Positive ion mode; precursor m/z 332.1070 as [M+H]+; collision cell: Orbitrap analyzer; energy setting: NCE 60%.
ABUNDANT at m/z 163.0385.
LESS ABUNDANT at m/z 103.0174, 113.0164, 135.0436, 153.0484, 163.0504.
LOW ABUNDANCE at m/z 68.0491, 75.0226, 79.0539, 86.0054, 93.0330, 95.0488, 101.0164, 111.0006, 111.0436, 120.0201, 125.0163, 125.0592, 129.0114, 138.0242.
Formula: C16H17N3O3S
Smiles: COC(=O)c1ccc(C(=O)NC2CCN(c3nccs3)C2)cc1
